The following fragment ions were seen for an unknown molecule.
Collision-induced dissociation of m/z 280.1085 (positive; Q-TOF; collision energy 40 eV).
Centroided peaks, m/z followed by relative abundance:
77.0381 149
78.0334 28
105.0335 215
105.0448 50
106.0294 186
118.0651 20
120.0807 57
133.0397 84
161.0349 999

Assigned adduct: [M+H]+. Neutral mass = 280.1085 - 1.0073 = 279.1012 Da.
Accurate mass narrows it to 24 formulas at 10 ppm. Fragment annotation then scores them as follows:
C8H15ClFN7O +0.6 ppm, 79%
C7H15FN7O2P +1.2 ppm, 95%
C16H13N3O2 +1.6 ppm, 100%
C13H14FN3O3 -2.5 ppm, 100%
C13H17ClF3N +3.8 ppm, 81%
Rather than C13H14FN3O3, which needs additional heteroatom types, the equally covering C16H13N3O2 is selected (+1.6 ppm, RDBE 12).
Breaking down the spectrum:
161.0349 C8H5N2O2+, loss of C8H9N
133.0397 C7H5N2O+, loss of C9H9NO
120.0807 C8H10N+, loss of C8H4N2O2
105.0448 C6H5N2+, loss of C10H9NO2
77.0381 C6H5+, loss of C10H9N3O2; phenyl
Substructure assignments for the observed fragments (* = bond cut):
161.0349 *C(=O)c1cc(-c2ccco2)[nH]n1
133.0397 *c1cc(-c2ccco2)[nH]n1
120.0807 *N1CCc2ccccc21
77.0381 *c1ccccc1*
The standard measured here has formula C16H13N3O2 and structure O=C(c1cc(-c2ccco2)[nH]n1)N1CCc2ccccc21.
